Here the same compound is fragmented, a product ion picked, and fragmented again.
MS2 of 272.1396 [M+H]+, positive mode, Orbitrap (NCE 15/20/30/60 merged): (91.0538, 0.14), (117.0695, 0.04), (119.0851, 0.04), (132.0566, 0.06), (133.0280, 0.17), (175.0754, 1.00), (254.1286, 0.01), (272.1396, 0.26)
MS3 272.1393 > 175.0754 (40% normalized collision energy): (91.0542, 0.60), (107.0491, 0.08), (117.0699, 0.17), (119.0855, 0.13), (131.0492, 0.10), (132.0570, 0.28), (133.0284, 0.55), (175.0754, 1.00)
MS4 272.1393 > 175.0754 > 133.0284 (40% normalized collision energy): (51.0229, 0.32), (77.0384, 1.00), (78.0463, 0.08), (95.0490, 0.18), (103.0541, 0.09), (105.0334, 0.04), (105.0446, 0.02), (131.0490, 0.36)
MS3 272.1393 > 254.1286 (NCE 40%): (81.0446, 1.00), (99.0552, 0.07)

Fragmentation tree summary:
C15H18N3O2+ -(C4H7N3)-> C11H11O2+ -(C3H6)-> C8H5O2+
C15H18N3O2+ -(H2O)-> C15H16N3O+
Elemental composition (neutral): C15H17N3O2. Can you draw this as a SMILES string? CC1(C)COc2ccc(C(=O)NCc3ccn[nH]3)cc21.
